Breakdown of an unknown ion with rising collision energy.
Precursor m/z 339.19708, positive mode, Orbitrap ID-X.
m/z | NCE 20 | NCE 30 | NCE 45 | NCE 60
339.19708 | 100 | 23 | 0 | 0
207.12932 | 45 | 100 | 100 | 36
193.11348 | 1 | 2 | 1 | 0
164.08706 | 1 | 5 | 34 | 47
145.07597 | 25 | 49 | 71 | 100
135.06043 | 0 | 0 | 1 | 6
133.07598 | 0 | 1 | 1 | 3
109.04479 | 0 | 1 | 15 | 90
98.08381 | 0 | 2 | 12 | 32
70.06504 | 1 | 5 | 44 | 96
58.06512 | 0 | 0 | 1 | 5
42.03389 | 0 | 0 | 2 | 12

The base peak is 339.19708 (C20H24FN4+) when the collision energy is low and 145.07597 (C9H9N2+) when it is high.
{"adduct": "[M+H]+", "fragments": "207.12932 C12H16FN2+, 164.08706 C10H11FN+, 145.07597 C9H9N2+, 109.04479 C7H6F+, 98.08381 C5H10N2+, 70.06504 C4H8N+, 42.03389 C2H4N+", "formula": "C20H23FN4", "smiles": "Cn1c(CN2CCN(Cc3cccc(F)c3)CC2)nc2ccccc21"}
